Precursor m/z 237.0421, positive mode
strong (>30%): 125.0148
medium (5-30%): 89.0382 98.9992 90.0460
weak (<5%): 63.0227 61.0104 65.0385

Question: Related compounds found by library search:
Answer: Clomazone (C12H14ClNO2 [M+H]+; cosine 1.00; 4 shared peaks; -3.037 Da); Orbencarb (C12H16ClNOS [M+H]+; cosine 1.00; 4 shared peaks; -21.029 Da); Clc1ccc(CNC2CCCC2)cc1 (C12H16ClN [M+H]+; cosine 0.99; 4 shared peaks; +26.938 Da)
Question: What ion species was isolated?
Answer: [M+H]+
Question: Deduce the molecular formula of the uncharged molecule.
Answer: C11H9ClN2O2
Question: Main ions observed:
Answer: 125.0148 C7H6Cl+, 90.0460 C7H6+, 89.0382 C7H5+
Question: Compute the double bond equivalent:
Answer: 8
Question: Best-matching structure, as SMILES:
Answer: O=C(O)c1cnn(Cc2cccc(Cl)c2)c1
Question: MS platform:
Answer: Orbitrap ID-X
Question: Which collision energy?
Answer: NCE 60
